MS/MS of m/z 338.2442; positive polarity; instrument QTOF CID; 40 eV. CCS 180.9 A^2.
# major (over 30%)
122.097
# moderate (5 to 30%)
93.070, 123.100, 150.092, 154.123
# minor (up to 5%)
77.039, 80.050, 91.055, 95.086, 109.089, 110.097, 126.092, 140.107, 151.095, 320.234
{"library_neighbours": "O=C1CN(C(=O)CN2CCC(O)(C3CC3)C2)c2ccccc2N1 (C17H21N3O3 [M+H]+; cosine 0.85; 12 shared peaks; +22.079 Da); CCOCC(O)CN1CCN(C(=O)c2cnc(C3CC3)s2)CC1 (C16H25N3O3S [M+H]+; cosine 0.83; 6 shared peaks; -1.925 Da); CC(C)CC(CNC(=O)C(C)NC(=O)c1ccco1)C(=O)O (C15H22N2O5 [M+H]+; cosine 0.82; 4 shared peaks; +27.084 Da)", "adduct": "[M+H]+", "neutral_mass": "337.2365", "candidate_formulas": "C18H31N3O3 (+1.1 ppm), C16H33F2N3S (+1.8 ppm), C11H28FN9O2 (+5.7 ppm), C16H28FN7 (-6.2 ppm), C18H31F4N (-6.9 ppm); 16 CHNOPSFCl formulas within 10 ppm", "formula": "C18H31N3O3", "neutral_losses": "H2O (water) to 320.234", "smiles": "O=C(CN1CCC(O)(C2CC2)C1)NCCCN1CCCCCC1=O"}
